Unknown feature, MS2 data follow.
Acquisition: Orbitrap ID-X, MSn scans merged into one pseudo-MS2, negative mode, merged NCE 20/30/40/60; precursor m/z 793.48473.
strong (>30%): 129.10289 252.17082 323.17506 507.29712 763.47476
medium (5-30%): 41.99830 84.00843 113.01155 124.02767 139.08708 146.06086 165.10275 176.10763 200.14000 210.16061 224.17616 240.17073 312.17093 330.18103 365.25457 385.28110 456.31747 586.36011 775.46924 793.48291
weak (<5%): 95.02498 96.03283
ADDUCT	[M-H]-
FORMULA	C43H66N6O8
GROUPS	ester; amide; alcohol; methoxy; tertiary amine; benzene ring
SMILES	CCN(CC)CCCCC(NC(=O)C(CC(C)C)NC(=O)C(C)NC(=O)C(Cc1ccccc1)NC(=O)c1ccc(C(C)(C)C)cc1)C(=O)NC(CO)C(=O)OC
